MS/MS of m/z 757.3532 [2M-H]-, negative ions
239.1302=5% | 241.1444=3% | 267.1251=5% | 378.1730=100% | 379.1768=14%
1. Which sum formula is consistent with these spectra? C21H22FN5O
2. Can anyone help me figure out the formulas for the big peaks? 378.1730 C21H21FN5O-; 267.1251 C15H15N4O-; 239.1302 C14H15N4-
3. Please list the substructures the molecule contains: amide; tertiary amine; benzene ring; piperidine; aryl fluoride
4. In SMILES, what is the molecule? O=C(Nc1ccc(F)cc1)C(c1ccccc1)N1CCC(c2nnc[nH]2)CC1
5. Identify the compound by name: N-(4-fluorophenyl)-2-phenyl-2-[4-(4H-1,2,4-triazol-3-yl)piperidin-1-yl]acetamide
6. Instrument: Bruker timsTOF Pro 2
7. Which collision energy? 40 eV
8. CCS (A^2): 276.0
